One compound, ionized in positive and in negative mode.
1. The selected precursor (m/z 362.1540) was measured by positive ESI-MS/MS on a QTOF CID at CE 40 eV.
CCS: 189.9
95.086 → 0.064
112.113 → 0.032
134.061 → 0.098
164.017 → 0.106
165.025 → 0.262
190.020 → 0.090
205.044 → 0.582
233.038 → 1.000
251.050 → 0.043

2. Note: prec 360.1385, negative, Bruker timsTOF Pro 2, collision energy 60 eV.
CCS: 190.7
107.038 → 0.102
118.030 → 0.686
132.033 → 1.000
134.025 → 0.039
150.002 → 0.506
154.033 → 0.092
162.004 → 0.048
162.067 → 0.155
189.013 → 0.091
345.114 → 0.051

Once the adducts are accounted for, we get 361.1467 from 362.1540 as [M+H]+; 361.1458 from 360.1385 as [M-H]-.
Question: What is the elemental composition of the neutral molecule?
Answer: C18H23N3O3S
Question: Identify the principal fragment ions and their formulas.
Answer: from the [M-H]- precursor, 345.114 C17H19N3O3S-, 189.013 C9H5N2OS-, 150.002 C7H4NOS-, 107.038 C6H5NO-
Question: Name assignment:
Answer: 2-(1-{2-[(4-methoxyphenyl)amino]-1,3-thiazole-4-carbonyl}pyrrolidin-2-yl)propan-2-ol
Question: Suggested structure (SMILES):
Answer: COc1ccc(Nc2nc(C(=O)N3CCCC3C(C)(C)O)cs2)cc1
